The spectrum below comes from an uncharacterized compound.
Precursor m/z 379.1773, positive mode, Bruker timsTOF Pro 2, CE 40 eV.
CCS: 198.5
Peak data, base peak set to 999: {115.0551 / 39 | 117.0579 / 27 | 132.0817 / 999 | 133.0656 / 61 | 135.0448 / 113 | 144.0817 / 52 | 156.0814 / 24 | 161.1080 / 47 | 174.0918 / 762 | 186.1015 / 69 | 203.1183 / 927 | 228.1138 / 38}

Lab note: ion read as [M+H]+, so M = 379.1773 - 1.0073 = 378.1700 Da.
The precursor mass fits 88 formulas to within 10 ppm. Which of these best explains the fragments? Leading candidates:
C14H22N10OS +0.4 ppm, 100%
C18H23FN4O4 -0.8 ppm, 100%
C21H22N4O3 +2.2 ppm, 100%
Tie-break: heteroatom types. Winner C21H22N4O3 (+2.2 ppm, RDBE 13); runner-up C14H22N10OS needs more element kinds.
Sub-formulas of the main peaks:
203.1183 C12H15N2O+, loss of C9H8N2O2
174.0918 C11H12NO+, loss of C10H11N3O2
144.0817 C10H10N+, loss of C11H13N3O3
133.0656 C9H9O+, loss of C12H14N4O2
132.0817 C9H10N+, loss of C12H13N3O3
Annotated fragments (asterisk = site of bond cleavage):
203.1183 *CN1CCc2c(cccc2NC(C)=O)C1
174.0918 *CCc1c(C*)cccc1NC(C)=O
144.0817 *CN1CCc2c(*)cccc2C1
132.0817 *c1cccc2c1CCN(*)C2
Solution: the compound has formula C21H22N4O3 and SMILES COc1ccc(-c2nc(CN3CCc4c(cccc4NC(C)=O)C3)no2)cc1.
